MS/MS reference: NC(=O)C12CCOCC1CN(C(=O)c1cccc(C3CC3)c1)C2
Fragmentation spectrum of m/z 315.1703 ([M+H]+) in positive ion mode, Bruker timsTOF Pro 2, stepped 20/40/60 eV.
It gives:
#m/e	relative abundance	assignment
91.0551	17.5	C7H7+
115.0549	36.2	C9H7+
117.0706	14.3	C9H9+
145.0657	100.0	C10H9O+
270.1501	13.6	C17H20NO2+
315.1714	46.3	C18H23N2O3+
